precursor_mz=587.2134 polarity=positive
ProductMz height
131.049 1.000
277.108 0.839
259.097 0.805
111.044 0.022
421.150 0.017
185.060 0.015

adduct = [M+H]+
candidate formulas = C27H34F4N4O2S2 (+0.3 ppm), C30H34O12 (+1.9 ppm), C15H37F2N10O6PS2 (+2.8 ppm), C32H32ClFN6S (-3.5 ppm); 349 CHNOPSFCl formulas within 5 ppm
formula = C30H34O12
precursor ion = C30H35O12+
fragments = 277.108 C15H17O5+, 259.097 C15H15O4+, 131.049 C9H7O+
class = Cinnamic acid esters
groups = ester, alcohol, glycoside, benzene ring
smiles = C(=Cc1ccccc1)C(=O)OC1OC(COC2OC(C)C(O)C(O)C2OC(=O)C=Cc2ccccc2)C(O)C(O)C1O
instrument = Orbitrap ID-X
collision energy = NCE 20
